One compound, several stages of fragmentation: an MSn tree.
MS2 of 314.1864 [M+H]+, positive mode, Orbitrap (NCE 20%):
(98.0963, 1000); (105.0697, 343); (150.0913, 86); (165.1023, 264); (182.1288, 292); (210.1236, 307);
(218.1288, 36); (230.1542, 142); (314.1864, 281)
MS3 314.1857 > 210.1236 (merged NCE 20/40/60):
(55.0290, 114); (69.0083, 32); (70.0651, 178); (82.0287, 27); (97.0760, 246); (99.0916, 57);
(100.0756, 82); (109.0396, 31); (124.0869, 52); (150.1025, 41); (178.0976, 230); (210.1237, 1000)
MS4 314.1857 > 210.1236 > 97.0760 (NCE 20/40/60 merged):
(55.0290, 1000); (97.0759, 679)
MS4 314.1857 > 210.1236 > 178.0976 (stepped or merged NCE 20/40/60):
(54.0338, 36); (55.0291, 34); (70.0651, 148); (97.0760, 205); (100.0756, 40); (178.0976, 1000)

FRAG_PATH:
C18H24N3O2+ -(C8H8)-> C10H16N3O2+ -(C5H7NO2)-> C5H9N2+
C18H24N3O2+ -(C8H8)-> C10H16N3O2+ -(CH4O)-> C9H12N3O+
Proposed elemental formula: C18H23N3O2. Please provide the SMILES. Cc1noc(C2(NC(=O)Cc3ccccc3C)CCCCC2)n1.
